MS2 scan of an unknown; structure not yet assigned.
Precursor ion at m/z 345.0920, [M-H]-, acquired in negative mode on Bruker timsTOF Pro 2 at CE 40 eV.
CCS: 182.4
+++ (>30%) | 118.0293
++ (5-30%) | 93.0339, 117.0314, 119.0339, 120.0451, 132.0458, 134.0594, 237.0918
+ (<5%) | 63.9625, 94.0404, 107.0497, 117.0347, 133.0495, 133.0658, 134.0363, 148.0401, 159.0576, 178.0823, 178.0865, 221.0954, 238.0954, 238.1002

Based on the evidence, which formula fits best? C17H18N2O4S. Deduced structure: COc1ccc(CNS(=O)(=O)Cc2noc3ccccc23)cc1C.
